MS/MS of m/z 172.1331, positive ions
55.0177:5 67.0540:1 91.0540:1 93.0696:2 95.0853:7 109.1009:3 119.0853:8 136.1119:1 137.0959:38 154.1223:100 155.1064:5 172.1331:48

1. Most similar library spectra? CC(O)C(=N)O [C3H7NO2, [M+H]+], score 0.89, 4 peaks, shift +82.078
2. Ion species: [M+H]+
3. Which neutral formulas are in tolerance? C9H17NO2 (-0.6 ppm)
4. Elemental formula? C9H17NO2
5. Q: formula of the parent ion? C9H18NO2+
6. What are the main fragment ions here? 155.1064 C9H15O2+; 154.1223 C9H16NO+; 137.0959 C9H13O+; 119.0853 C9H11+; 95.0853 C7H11+
7. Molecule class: Amino acids, peptides, and analogues
8. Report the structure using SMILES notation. NCC1(CC(=O)O)CCCCC1
9. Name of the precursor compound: gabapentin
10. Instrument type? Orbitrap ID-X
11. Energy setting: NCE 20%
